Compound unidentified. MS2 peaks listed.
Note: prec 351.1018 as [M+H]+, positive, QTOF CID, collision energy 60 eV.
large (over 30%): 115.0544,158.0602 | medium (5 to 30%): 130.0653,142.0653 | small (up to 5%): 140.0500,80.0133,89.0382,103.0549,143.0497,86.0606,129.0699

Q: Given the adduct [M+H]+, what is the neutral mass? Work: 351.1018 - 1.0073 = 350.0945 Da.
114 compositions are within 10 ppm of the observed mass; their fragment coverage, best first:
C17H14N6OS -1.3 ppm, 100%
C14H12F2N6O3 +1.8 ppm, 100%
C18H20Cl2N2O -2.1 ppm, 100%
C12H14F4N6S +2.4 ppm, 100%
C16H18N2O5S +2.5 ppm, 100%
Fragment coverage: C16H18N2O5S equals C17H14N6OS. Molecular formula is C16H18N2O5S (+2.5 ppm, RDBE 9).
Consistent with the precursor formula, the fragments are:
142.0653 C10H8N+, loss of C6H11NO5S
140.0500 C10H6N+, loss of C6H13NO5S
Substructure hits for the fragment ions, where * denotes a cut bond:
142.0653 *Nc1ccc(*)c2ccccc12
140.0500 *Nc1ccc(*)c2ccccc12
The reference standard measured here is 3-(N-methyl-4-acetamidonaphthalene-1-sulfonamido)propanoic acid, C16H18N2O5S, CC(=O)Nc1ccc(S(=O)(=O)N(C)CCC(=O)O)c2ccccc12.
